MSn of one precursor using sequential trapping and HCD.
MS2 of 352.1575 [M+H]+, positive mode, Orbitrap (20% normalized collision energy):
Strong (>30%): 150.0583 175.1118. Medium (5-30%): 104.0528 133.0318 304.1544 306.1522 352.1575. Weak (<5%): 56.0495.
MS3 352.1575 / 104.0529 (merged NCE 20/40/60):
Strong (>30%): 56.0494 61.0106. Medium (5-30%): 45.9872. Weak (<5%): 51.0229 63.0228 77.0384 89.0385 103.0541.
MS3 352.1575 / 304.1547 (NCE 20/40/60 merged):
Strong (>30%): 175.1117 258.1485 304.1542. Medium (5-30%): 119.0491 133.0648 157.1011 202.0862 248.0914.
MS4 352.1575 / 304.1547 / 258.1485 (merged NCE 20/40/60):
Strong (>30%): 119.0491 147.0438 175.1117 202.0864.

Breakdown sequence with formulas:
C18H26NO4S+, minus C14H16O4 gives C4H10NS+
C18H26NO4S+, minus CH4S gives C17H22NO4+, minus CH2O2 gives C16H20NO2+
Q: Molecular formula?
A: C18H25NO4S
Q: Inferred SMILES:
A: CSCCC(NC(=O)Cc1ccc2c(c1)CCC(C)(C)O2)C(=O)O
